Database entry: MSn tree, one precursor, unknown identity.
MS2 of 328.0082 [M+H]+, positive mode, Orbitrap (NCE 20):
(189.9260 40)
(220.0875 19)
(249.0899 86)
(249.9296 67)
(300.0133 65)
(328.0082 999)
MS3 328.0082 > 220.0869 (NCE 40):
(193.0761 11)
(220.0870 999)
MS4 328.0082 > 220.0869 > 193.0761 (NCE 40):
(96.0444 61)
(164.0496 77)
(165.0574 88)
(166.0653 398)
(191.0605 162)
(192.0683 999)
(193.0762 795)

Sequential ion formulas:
C15H11BrN3O+ -(CHBrO)-> C14H10N3+ -(CHN)-> C13H9N2+
1. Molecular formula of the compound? C15H10BrN3O
2. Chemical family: Organoheterocyclic compounds > Indoles and derivatives > Indoles
3. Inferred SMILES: O=C1Cc2c([nH]c3ccc(Br)cc23)-c2ncccc2N1
4. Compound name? 1-Azakenpaullone
